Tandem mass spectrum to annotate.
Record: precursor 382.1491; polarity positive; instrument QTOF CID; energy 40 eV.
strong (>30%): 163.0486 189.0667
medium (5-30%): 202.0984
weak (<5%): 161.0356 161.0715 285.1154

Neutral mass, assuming [M+H]+: 382.1491 - 1.0073 = 381.1418 Da.
Exam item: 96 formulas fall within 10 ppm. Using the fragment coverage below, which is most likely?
C12H21F6N5S -1.0 ppm, 100%
C17H18F3N5O2 +1.5 ppm, 100%
C14H19F4N5O3 -1.5 ppm, 100%
C15H23N7OS2 +3.3 ppm, 100%
C12H19ClF3N9 +3.7 ppm, 100%
Fragment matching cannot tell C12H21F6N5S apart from C17H18F3N5O2; the correct formula is C17H18F3N5O2 (+1.5 ppm, RDBE 10).
Breaking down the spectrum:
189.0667 C10H9N2O2+, loss of C7H10F3N3
163.0486 C6H6F3N2+, loss of C11H13N3O2
161.0356 C8H5N2O2+, loss of C9H14F3N3
Our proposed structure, CCn1c(=O)[nH]c2cc(C(=O)N(C)Cc3cn(C)nc3C(F)(F)F)ccc21, matches the formula C17H18F3N5O2.
